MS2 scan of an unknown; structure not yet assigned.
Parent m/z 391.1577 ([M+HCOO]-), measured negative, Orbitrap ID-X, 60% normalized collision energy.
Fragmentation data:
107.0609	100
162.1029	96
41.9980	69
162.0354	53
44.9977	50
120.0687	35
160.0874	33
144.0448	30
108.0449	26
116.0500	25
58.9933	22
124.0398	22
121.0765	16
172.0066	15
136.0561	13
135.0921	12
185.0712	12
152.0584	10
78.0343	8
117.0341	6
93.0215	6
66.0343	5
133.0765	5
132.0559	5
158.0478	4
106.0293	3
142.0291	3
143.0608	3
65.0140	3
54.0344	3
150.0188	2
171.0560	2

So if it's [M+HCOO]-, the molecule itself is 391.1577 - 44.9982 = 346.1595 Da.
Taking C18H20F2N4O from the 30 candidates at 5 ppm (-2.9 ppm error, RDBE 10).
Taking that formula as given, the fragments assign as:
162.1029 C9H12N3-, loss of C10H9F2NO3
160.0874 C9H10N3-, loss of C10H11F2NO3
120.0687 C7H8N2-, loss of C12H13F2N2O3
107.0609 C6H7N2-, loss of C13H14F2N2O3
41.9980 CNO-, loss of C18H21F2N3O2; cyanate
Candidate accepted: O=C(NC(c1ccccc1)C(F)F)N1CCn2nc(C3CC3)cc2C1, C18H20F2N4O.
